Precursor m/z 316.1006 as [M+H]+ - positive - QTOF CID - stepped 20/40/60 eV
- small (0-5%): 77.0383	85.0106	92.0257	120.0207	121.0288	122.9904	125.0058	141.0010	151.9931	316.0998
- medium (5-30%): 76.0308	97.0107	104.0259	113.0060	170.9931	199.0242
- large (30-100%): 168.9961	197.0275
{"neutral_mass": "315.0929", "precursor_ion": "C17H18NO3S+", "fragments": "197.0275 C9H9O3S+; 168.9961 C7H5O3S+; 104.0259 C7H4O+", "diagnostic_ions": "77.0383 = phenyl", "formula": "C17H17NO3S", "rdbe": "10", "groups": "amide; benzene ring", "smiles": "CCS(=O)(=O)c1ccccc1C(=O)N1CCc2ccccc21"}
